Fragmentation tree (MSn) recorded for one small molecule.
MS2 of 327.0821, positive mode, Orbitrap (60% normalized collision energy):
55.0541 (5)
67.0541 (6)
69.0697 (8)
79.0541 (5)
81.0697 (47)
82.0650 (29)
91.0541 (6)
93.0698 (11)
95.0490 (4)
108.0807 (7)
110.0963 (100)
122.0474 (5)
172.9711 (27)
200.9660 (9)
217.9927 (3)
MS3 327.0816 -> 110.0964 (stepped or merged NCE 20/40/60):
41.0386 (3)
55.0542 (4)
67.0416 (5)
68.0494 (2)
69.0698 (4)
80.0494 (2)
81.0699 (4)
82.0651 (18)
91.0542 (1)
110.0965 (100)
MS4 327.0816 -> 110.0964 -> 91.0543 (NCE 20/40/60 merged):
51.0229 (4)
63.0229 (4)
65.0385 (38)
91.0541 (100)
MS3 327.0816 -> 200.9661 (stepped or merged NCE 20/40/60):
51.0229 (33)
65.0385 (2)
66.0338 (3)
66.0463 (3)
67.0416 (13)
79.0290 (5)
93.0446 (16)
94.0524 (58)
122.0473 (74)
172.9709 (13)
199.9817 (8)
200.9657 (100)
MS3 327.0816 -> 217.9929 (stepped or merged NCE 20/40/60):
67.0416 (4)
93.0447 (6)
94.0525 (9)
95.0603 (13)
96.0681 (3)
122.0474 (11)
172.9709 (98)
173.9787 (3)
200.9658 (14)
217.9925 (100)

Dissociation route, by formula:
C13H20BrN4O+ -(C6H8BrN3O)-> C7H12N+ -(H5N)-> C7H7+
C13H20BrN4O+ -(C7H14N2)-> C6H6BrN2O+
C13H20BrN4O+ -(C7H11N)-> C6H9BrN3O+
1. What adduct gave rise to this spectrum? [M+H]+
2. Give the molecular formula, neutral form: C13H19BrN4O
3. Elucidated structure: N1CCC2(NC(=O)Cc3c(Br)cnn3C)CCCC12
